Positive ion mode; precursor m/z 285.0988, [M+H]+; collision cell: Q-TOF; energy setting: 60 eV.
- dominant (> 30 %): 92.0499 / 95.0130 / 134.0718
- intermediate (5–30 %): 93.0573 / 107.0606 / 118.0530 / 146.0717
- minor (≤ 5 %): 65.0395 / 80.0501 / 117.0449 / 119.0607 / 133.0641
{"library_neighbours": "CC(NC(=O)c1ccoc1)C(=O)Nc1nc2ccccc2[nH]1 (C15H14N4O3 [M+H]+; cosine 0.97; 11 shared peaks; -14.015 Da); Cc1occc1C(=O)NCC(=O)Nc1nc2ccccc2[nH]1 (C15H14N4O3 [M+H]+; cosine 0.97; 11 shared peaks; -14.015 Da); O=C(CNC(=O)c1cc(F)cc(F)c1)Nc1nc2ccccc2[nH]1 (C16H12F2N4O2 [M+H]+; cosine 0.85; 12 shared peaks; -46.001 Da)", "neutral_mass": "284.0909", "formula": "C14H12N4O3", "fragments": "146.0717 C8H8N3+, 134.0718 C7H8N3+, 95.0130 C5H3O2+", "smiles": "O=C(CNC(=O)c1ccoc1)Nc1nc2ccccc2[nH]1"}
